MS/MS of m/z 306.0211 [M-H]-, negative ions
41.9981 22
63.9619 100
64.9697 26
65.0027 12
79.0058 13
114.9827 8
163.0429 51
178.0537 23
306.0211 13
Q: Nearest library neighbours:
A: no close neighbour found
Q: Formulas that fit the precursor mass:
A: C11H14ClNO5S (+0.8 ppm), C8H12ClF2NO7 (+4.4 ppm), C7H12F2NO8P (+4.9 ppm); 33 CHNOPSFCl formulas within 5 ppm
Q: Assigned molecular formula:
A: C11H14ClNO5S
Q: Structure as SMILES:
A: O=C(NS(=O)(=O)CC1CCCCO1)c1ccc(Cl)o1
Q: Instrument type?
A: Orbitrap ID-X
Q: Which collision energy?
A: NCE 45%
